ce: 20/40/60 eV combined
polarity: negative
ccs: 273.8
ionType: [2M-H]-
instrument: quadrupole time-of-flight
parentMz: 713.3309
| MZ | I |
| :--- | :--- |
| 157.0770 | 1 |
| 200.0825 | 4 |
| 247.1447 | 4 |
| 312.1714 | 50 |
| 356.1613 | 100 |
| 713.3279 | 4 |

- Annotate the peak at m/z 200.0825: C11H10N3O-
- What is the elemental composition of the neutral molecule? C19H23N3O4
- IHD? 10
- Top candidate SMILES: Cc1c(C(=O)O)cnn1-c1ccc(C(=O)NCC2CCCCC2O)cc1
